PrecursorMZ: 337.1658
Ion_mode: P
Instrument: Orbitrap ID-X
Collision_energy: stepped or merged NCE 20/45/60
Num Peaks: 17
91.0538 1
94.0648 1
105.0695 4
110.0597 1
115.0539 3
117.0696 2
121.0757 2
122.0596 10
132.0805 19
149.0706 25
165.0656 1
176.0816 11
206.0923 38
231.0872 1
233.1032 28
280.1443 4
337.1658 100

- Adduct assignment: [M+H]+
- Proposed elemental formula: C19H20N4O2
- Structure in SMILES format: Cc1cnc2c(c1N1CCc3ccccc3C1)c(=O)n(C)c(=O)n2C
